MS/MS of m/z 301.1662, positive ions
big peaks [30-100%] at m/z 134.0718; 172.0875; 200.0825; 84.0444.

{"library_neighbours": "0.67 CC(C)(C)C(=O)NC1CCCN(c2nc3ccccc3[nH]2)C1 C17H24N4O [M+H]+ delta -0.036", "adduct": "[M+H]+", "neutral_mass": "300.1586", "candidate_formulas": "C16H20N4O2 (+1.0 ppm), C11H21ClN8 (+3.8 ppm), C15H24O6 (+5.4 ppm), C9H25N4O5P (+8.9 ppm), C12H16N10 (+9.9 ppm); 27 CHNOPSFCl formulas within 10 ppm", "formula": "C16H20N4O2", "fragments": "200.0825 C11H10N3O+, 172.0875 C10H10N3+, 134.0718 C7H8N3+, 84.0444 C4H6NO+", "rdbe": "9", "smiles": "CC(C)(C)n1c(NC(=O)C2CCC(=O)N2)nc2ccccc21", "instrument": "Bruker timsTOF Pro 2", "collision_energy": "40 eV", "ccs": "170.5"}
